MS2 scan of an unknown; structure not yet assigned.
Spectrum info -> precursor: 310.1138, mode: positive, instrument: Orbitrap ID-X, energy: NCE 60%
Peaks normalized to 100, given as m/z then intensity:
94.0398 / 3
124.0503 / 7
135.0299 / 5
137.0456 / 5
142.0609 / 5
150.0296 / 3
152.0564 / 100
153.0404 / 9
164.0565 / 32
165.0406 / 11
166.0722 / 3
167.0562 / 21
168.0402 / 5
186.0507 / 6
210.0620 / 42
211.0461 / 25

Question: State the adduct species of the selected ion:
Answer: [M+H]+
Question: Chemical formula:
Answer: C12H15N5O5
Question: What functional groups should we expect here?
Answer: carboxylic acid; carbamate; imidazole; pyrimidine
Question: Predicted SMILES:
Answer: [nH]1c(NC(=O)OC(C)(C)C)nc(=O)c2ncn(CC(=O)O)c12
